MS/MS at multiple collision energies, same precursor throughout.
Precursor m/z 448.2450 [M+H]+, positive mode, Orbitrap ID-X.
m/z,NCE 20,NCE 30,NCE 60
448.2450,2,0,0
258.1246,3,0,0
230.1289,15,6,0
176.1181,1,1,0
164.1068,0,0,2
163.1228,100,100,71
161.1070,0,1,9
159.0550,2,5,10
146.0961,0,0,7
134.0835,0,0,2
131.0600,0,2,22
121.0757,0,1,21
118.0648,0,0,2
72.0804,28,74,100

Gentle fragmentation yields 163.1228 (C10H15N2+) as the main ion, while stronger fragmentation makes 72.0804 (C4H10N+) the main ion.
{"formula": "C24H29N7O2", "smiles": "CCCC(NC(=O)Cc1ccc(-n2cnnn2)cc1)C(=O)Nc1cccc(N2CCCC2)c1"}
